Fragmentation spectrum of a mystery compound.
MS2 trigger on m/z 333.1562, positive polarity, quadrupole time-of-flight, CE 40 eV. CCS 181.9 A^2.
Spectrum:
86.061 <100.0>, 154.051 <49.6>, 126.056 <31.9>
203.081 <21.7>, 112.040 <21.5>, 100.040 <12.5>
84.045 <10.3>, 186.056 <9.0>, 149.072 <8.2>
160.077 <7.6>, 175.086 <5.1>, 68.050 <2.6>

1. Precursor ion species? [M+H]+
2. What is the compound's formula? C16H20N4O4
3. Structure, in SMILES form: CNC(=O)CCNC(=O)CCc1nc(-c2ccc(OC)cc2)no1
